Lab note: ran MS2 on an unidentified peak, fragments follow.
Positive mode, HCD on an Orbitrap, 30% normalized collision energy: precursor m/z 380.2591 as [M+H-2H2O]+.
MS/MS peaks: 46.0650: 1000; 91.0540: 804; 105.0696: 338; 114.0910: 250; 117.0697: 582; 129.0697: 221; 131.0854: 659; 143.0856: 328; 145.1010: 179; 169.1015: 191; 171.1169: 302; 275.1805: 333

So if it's [M+H-2H2O]+, the molecule itself is 380.2591 + 35.0139 = 415.2730 Da.
19 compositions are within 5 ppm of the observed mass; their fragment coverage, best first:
C25H37NO4 +1.7 ppm, 100%
C19H38N5O3P +4.2 ppm, 100%
C22H38FNO5 -1.1 ppm, 96%
C18H37N7O2S 0.0 ppm, 89%
Coverage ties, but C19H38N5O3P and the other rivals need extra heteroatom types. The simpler C25H37NO4 is right (+1.7 ppm; RDBE 8).
Identify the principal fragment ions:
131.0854 C10H11+, loss of C15H23NO2
117.0697 C9H9+, loss of C16H25NO2
105.0696 C8H9+, loss of C17H25NO2
91.0540 C7H7+, loss of C18H27NO2; benzyl/tropylium
46.0650 C2H8N+, loss of C23H26O2
Structural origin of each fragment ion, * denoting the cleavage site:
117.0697 *C(*)CCc1ccccc1
105.0696 *CCc1ccccc1
91.0540 *Cc1ccccc1
Top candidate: Bimatoprost, C25H37NO4, SMILES CCNC(=O)CCCC=CCC1C(O)CC(O)C1C=CC(O)CCc1ccccc1
Assigned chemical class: Fatty Acyls / Eicosanoids
